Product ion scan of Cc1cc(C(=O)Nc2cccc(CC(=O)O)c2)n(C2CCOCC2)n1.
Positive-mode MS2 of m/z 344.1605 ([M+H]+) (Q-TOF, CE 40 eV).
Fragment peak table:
#1 (106.0652,50) "C7H8N+"
#2 (109.0401,999) "C5H5N2O+"
#3 (145.0761,26) "C9H9N2+"
#4 (173.0718,25) "C10H9N2O+"
#5 (187.0880,24)
#6 (214.0982,292) "C12H12N3O+"
#7 (226.0980,73) "C13H12N3O+"
#8 (242.0941,31) "C13H12N3O2+"
CCS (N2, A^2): 176.0
